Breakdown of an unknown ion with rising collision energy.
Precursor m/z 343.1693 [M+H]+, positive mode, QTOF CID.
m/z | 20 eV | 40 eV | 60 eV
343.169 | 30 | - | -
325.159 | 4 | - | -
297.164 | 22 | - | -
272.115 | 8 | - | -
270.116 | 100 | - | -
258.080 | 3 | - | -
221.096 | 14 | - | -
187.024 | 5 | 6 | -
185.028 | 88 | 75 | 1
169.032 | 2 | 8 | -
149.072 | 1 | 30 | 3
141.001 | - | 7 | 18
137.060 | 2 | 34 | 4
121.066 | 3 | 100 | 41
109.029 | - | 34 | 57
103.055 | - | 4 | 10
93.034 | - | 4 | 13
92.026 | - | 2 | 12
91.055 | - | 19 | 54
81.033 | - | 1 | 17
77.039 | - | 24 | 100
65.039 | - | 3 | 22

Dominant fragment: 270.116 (C13H20NO3S+) at low energy, 77.039 (C6H5+) at high energy.
FRAGMENTS: 297.164 C15H25N2O2S+; 270.116 C13H20NO3S+; 185.028 C8H9O3S+; 141.001 C6H5O2S+; 121.066 C8H9O+; 103.055 C8H7+; 93.034 C6H5O+; 92.026 C6H4O+
FORMULA: C16H26N2O4S
SMILES: CCOc1ccc(S(=O)(=O)NC(CC(C)C)C(=O)N(C)C)cc1
